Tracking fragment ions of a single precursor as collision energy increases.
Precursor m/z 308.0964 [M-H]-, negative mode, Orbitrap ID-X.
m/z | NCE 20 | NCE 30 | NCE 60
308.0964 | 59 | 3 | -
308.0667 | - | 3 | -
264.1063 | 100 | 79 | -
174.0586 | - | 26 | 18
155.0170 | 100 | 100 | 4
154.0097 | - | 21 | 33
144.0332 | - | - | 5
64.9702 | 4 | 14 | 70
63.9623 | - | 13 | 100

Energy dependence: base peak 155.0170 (C7H7O2S-) at low CE -> 63.9623 (O2S-) at high CE.
- Give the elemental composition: C15H19NO4S
- Annotated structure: CC1=CC(C)CN(S(=O)(=O)c2ccc(C(=O)O)c(C)c2)C1
